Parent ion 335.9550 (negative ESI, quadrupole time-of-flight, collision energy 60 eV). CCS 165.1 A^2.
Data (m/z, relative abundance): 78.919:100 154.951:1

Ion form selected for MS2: [M-H]-. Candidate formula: C10H12BrNO5S. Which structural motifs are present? carboxylic acid, methoxy, sulfonamide, benzene ring, aryl bromide. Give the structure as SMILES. COc1ccc(S(=O)(=O)NC(C)C(=O)O)cc1Br. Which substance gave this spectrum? (2R)-2-(3-bromo-4-methoxybenzenesulfonamido)propanoic acid.
